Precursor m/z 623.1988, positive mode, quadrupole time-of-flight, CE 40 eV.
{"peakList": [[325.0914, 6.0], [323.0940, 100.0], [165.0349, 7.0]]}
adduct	[2M+Na]+
formula	C15H16N4OS
smiles	c1(SCc2ncc(-c3ccccc3)o2)nnc(CC)n1C
